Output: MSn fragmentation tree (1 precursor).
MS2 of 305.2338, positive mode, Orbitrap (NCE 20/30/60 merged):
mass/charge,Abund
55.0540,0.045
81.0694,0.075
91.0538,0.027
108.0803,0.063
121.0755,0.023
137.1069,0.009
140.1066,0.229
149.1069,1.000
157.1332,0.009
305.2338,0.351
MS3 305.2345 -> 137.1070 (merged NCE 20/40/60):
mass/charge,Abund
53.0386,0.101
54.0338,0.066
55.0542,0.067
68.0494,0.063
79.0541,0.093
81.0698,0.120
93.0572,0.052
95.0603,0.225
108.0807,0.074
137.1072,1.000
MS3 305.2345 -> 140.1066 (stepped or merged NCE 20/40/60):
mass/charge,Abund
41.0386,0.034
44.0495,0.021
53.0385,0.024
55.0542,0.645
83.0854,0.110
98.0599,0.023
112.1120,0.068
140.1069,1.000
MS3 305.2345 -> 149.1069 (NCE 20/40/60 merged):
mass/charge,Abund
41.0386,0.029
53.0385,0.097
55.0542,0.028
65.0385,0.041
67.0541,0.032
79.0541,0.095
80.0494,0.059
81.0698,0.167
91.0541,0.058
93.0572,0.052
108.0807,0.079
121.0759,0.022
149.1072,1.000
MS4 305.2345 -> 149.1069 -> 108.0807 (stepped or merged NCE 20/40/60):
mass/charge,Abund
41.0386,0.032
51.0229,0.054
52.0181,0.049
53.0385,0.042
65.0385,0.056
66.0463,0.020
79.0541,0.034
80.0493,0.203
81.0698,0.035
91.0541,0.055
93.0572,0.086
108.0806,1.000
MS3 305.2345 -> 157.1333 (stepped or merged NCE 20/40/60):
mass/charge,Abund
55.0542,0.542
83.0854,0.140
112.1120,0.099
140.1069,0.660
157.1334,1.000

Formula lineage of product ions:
C17H29N4O+ -(C9H16N2O)-> C8H13N2+
C17H29N4O+ -(C9H15N3)-> C8H14NO+
C17H29N4O+ -(C8H16N2O)-> C9H13N2+ -(C2H3N)-> C7H10N+
C17H29N4O+ -(C9H12N2)-> C8H17N2O+
1. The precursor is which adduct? [M+H]+
2. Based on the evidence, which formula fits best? C17H28N4O
3. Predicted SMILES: Cc1nc(CNC(=O)C2CCN(C)C(C)C2)c2n1CCCC2
